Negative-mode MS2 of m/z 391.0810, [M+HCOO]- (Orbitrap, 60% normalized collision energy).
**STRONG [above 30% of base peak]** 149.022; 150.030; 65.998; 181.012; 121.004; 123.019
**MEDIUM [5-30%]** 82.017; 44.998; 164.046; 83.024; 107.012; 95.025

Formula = C16H15ClN4O3
Rdbe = 11
Groups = amide, benzene ring, pyrimidine, aryl chloride
Smiles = Cc1noc2ncn(CC(=O)NCCc3ccccc3Cl)c(=O)c12
Name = N-[2-(2-CHLOROPHENYL)ETHYL]-2-{3-METHYL-4-OXO-4H,5H-[1,2]OXAZOLO[5,4-D]PYRIMIDIN-5-YL}ACETAMIDE
